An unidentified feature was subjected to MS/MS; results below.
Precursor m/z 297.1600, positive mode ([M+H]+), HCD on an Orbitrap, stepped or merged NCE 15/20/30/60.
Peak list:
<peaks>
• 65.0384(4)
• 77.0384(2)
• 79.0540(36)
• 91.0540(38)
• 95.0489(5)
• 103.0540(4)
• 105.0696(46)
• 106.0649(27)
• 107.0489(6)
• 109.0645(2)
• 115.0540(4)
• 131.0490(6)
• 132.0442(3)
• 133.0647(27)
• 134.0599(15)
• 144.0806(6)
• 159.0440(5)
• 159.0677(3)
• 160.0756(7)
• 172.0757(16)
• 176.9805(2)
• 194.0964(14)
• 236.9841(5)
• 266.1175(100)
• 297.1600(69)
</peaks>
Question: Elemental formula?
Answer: C18H20N2O2
Question: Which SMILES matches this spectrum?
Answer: CNCc1cccc(NC(=O)C2COc3ccccc3C2)c1
